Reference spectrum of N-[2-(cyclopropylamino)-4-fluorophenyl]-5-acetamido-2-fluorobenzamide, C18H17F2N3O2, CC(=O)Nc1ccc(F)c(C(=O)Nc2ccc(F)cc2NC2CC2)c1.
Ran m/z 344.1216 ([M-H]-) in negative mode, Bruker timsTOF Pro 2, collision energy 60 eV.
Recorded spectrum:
(82.030 733) | (90.035 369) | (102.023 60) | (110.041 415) | (115.029 25) | (122.028 34) | (132.046 1000) | (135.037 393) | (136.021 44) | (148.044 94) | (150.024 525) | (151.031 46) | (152.052 52) | (163.032 109)
